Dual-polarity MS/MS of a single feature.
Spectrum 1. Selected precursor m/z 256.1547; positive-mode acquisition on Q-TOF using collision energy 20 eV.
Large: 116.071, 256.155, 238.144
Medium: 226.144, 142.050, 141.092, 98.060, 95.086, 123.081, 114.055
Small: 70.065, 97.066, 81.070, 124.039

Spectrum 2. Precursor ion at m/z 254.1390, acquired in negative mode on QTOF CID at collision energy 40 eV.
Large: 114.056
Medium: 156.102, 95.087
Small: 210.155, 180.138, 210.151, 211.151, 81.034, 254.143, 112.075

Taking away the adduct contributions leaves 255.1474 from 256.1547 as [M+H]+; 255.1463 from 254.1390 as [M-H]-.
1. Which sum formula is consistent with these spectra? C13H21NO4
2. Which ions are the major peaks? from the [M+H]+ precursor, 238.144 C13H20NO3+; 226.144 C12H20NO3+; 142.050 C6H8NO3+; 141.092 C8H13O2+; 116.071 C5H10NO2+
3. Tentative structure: O=C(O)C1CCN(C(=O)CCC2CCOCC2)C1
4. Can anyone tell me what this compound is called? 1-[3-(oxan-4-yl)propanoyl]pyrrolidine-3-carboxylic acid
